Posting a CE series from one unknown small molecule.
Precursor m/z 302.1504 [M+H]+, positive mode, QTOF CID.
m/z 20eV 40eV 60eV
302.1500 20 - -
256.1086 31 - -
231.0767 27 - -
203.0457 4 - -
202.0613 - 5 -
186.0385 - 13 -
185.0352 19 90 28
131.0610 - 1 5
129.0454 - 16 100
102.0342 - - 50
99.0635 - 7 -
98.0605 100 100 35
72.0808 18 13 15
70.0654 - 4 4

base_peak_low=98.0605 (C5H8NO+); base_peak_high=129.0454 (C8H5N2+)
Fragments: 256.1086 C14H14N3O2+; 231.0767 C12H11N2O3+; 185.0352 C10H5N2O2+; 129.0454 C8H5N2+; 98.0605 C5H8NO+; 72.0808 C4H10N+
Formula: C16H19N3O3
Smiles: CCOC(=O)c1[nH]c2ccccc2c1NC(=O)N1CCCC1
